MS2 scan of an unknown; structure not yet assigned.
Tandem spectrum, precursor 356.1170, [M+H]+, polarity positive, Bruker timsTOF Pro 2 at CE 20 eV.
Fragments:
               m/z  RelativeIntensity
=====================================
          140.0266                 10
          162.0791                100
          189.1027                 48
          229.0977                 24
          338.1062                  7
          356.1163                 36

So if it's [M+H]+, the molecule itself is 356.1170 - 1.0073 = 355.1097 Da.
For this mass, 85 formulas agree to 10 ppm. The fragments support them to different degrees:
C14H15F2N5O4 +1.4 ppm, 100%
C17H17N5O2S -1.6 ppm, 100%
C18H23Cl2NO2 -2.4 ppm, 100%
C19H18ClN3O2 +2.7 ppm, 100%
Tie-break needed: C19H18ClN3O2 = C14H15F2N5O4 on fragment coverage. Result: C19H18ClN3O2 (+2.7 ppm, RDBE 12).
Explained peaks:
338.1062 C19H17ClN3O+, loss of water (H2O)
229.0977 C13H13N2O2+, loss of C6H6ClN
189.1027 C11H13N2O+, loss of C8H6ClNO
140.0266 C7H7ClN+, loss of C12H12N2O2
ID: C1(=O)C(Nc2ccc3c(c2)CCC(=O)N3)CCN1c1cccc(Cl)c1  FORMULA: C19H18ClN3O2
